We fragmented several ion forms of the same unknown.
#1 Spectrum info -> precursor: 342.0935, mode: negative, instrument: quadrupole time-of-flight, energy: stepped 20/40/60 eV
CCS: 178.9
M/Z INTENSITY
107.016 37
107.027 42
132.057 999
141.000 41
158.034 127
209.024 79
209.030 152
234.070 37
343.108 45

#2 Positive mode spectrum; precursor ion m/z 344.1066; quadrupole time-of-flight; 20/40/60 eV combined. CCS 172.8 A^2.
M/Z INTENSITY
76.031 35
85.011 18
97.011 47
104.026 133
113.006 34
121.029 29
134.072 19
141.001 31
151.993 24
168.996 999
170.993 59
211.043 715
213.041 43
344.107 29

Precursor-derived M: 343.1008 from 342.0935 as [M-H]-, 343.0993 from 344.1066 as [M+H]+.
formula	C17H17N3O3S
fragments	from the [M-H]- precursor, 209.030 C10H9O3S-, 158.034 C8H4N3O-, 141.000 C6H5O2S-, 132.057 C7H6N3-, 107.016 C3H7O2S-
name	N-(1H-1,3-benzodiazol-2-yl)-2-(propane-1-sulfonyl)benzamide
smiles	CCCS(=O)(=O)c1ccccc1C(=O)Nc1nc2ccccc2[nH]1
